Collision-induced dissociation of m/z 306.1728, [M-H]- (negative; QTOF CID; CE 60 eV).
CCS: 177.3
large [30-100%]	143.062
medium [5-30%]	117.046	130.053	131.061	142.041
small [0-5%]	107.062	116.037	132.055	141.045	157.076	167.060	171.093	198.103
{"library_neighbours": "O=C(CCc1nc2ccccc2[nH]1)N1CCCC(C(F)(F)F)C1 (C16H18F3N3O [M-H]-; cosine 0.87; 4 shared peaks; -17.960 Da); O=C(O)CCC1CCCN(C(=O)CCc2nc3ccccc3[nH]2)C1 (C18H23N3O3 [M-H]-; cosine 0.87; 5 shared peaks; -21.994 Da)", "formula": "C18H21N5", "fragments": "143.062 C9H7N2-; 142.041 C8H4N3-; 131.061 C8H7N2-; 130.053 C8H6N2-; 117.046 C7H5N2-", "groups": "tertiary amine, benzene ring, pyridine, piperidine, imidazole", "smiles": "Nc1cc(CN2CCCCC2c2nc3ccccc3[nH]2)ccn1"}
